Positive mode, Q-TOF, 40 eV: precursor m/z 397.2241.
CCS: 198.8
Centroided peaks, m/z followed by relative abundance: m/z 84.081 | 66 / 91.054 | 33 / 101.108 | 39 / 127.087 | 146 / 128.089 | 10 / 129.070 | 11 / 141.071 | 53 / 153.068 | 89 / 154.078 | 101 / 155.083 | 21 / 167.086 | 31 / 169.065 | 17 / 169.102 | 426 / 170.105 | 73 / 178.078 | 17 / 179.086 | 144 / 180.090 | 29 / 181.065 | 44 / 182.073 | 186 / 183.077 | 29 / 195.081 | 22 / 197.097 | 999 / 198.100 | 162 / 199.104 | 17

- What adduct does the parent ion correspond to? [M+H]+
- Predicted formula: C22H28N4O3
- Functional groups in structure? urea, benzene ring, piperidine
- Structure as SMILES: CNC(=O)NC1CCN(C(=O)NCc2ccc(C)cc2Oc2ccccc2)CC1
